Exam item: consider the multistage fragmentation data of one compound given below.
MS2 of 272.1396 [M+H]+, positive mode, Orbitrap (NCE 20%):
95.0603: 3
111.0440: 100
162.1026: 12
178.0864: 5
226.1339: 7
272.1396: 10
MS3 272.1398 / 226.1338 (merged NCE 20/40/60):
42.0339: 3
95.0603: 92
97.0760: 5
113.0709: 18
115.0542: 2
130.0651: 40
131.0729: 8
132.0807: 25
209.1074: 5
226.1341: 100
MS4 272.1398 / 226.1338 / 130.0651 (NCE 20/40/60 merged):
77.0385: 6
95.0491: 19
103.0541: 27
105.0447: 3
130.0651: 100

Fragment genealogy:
C15H18N3O2+, minus CH2O2 gives C14H16N3+
- Which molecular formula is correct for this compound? C15H17N3O2
- Candidate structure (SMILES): CC1=C(C(=O)N(C)Cc2nc3ccccc3[nH]2)CCO1
